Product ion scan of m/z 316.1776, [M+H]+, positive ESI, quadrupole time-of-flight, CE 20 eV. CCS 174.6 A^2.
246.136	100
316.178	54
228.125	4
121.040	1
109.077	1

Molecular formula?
C16H21N5O2
Which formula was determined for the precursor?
C16H22N5O2+
Interpreted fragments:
246.136 C12H16N5O+, 228.125 C12H14N5+
Proposed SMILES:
Cc1cnc(C(=O)N2CCCC(c3noc(C(C)C)n3)C2)cn1
